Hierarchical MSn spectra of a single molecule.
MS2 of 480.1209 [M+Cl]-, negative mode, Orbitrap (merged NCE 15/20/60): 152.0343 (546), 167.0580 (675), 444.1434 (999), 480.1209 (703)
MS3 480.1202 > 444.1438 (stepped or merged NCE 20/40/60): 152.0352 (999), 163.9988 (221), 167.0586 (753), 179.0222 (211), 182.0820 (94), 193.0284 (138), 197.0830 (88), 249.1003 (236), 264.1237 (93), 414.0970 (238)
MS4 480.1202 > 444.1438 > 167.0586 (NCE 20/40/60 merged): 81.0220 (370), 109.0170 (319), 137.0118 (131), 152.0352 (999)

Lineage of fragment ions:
C21H24Cl2N5O4- -(ClH)-> C21H23ClN5O4-
Q: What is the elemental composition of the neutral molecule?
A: C21H24ClN5O4
Q: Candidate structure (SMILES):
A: COc1cc(NC(=O)C2CCCN(c3nnc4ccc(Cl)cn34)C2)cc(OC)c1OC
Q: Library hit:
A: 1-{6-CHLORO-[1,2,4]TRIAZOLO[4,3-A]PYRIDIN-3-YL}-N-(3,4,5-TRIMETHOXYPHENYL)PIPERIDINE-3-CARBOXAMIDE
